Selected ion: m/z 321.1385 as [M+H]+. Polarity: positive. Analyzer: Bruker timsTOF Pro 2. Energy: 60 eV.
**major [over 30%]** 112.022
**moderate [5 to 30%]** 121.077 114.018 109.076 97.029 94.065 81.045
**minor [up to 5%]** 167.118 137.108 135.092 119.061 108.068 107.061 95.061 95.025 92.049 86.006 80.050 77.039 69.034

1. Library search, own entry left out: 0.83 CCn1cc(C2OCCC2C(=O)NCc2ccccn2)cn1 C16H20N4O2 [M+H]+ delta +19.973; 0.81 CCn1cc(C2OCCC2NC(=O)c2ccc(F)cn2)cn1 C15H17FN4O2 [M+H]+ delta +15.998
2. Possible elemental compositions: C15H20N4O2S (+1.6 ppm), C14H24O6S (+5.8 ppm), C13H19F3N4S (+9.3 ppm); 47 CHNOPSFCl formulas within 10 ppm
3. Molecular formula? C15H20N4O2S
4. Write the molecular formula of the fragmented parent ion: C15H21N4O2S+
5. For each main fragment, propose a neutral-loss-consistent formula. 112.022 C5H6NS+; 97.029 C5H5O2+; 81.045 C4H5N2+
6. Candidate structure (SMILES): CCn1cc(C2OCCC2C(=O)NC(C)c2nccs2)cn1
